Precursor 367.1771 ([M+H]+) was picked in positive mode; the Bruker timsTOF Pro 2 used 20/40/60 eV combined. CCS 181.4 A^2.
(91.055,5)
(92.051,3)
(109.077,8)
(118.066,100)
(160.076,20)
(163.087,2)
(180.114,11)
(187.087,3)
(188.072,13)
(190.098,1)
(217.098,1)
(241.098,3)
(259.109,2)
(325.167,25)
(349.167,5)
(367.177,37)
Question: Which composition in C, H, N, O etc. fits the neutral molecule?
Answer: C20H22N4O3
Question: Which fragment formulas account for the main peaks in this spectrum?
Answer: 349.167 C20H21N4O2+, 325.167 C18H21N4O2+, 188.072 C11H10NO2+, 180.114 C9H14N3O+, 160.076 C10H10NO+, 118.066 C8H8N+, 109.077 C6H9N2+, 91.055 C7H7+
Question: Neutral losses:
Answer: H2O (water) to 349.167; C2H2O (ketene) to 325.167
Question: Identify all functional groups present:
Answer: amide, benzene ring, pyridine
Question: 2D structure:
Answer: CC(=O)N1c2ccccc2CC1C(=O)NCCC(=O)NCc1cccnc1
Question: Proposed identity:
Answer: 3-{[(2S)-1-acetyl-2,3-dihydro-1H-indol-2-yl]formamido}-N-[(pyridin-3-yl)methyl]propanamide
